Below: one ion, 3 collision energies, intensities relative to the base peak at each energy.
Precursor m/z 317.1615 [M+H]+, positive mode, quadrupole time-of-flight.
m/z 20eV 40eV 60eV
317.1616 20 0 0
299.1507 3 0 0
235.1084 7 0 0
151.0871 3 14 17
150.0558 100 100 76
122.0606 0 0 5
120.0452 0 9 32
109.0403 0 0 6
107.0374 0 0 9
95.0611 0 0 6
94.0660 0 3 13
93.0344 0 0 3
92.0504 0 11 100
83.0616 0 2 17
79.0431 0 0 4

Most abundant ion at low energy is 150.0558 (C8H8NO2+); at high energy it is 92.0504 (C6H6N+).
1. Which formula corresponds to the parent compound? C16H20N4O3
2. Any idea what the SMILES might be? COc1nc(C)ccc1C(=O)NC1CCOC1c1ccnn1C
